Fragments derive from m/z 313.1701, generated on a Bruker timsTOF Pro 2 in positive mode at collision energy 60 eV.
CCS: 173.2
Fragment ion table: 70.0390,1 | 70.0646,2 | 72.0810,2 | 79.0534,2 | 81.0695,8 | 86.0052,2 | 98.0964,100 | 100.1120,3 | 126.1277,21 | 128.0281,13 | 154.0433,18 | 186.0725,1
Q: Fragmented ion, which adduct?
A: [M+H]+
Q: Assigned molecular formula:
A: C14H24N4O2S
Q: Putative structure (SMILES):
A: COCCn1cnnc1SC(C)C(=O)N1CCCCCC1
